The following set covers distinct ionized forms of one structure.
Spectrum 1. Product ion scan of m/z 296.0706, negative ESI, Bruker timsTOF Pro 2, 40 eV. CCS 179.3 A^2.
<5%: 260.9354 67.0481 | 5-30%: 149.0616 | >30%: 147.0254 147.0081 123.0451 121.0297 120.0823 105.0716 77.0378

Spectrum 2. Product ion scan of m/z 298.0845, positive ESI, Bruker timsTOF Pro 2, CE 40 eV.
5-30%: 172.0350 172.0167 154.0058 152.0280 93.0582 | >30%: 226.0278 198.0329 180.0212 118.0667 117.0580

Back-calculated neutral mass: 297.0779 from 296.0706 as [M-H]-; 297.0772 from 298.0845 as [M+H]+.
{"formula": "C14H16ClNO4", "fragments": "from the [M-H]- precursor, 147.0081 C8H3O3-, 123.0451 C7H7O2-, 121.0297 C7H5O2-", "smiles": "CC(OCC1CC1)C(=O)Nc1ccc(Cl)c(C(=O)O)c1"}
